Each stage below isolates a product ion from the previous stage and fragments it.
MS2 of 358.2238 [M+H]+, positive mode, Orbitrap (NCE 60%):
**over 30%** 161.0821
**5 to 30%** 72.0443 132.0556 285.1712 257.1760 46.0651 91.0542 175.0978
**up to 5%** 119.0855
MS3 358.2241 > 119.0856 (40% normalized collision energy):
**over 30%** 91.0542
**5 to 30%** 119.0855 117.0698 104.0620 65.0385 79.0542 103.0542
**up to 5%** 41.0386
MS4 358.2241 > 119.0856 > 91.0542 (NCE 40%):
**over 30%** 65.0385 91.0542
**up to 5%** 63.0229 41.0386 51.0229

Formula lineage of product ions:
C19H28N5O2+ -(C10H17N5O2)-> C9H11+ -(C2H4)-> C7H7+
FORMULA: C19H27N5O2
SMILES: CCc1nc(C#N)cc(N2CCC(C3CCC(C(=O)N(C)C)O3)CC2)n1
